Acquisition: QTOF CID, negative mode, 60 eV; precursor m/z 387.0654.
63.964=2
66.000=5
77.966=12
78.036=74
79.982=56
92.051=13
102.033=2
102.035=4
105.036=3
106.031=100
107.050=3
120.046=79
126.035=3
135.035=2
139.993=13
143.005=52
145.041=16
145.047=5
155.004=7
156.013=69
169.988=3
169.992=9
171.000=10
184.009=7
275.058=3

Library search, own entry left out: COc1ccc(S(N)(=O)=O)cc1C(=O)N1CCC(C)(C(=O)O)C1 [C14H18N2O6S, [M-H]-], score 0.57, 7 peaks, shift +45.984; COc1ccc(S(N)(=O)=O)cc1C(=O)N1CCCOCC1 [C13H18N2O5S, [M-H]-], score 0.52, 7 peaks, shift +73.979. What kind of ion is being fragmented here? [M-H]-. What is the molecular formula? C18H16N2O6S. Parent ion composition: C18H15N2O6S-. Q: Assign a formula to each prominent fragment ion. 156.013 C6H6NO2S-, 143.005 C5H5NO2S-, 79.982 H2NO2S-. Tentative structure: COc1ccc(S(N)(=O)=O)cc1C(=O)OCc1ncc(-c2ccccc2)o1.
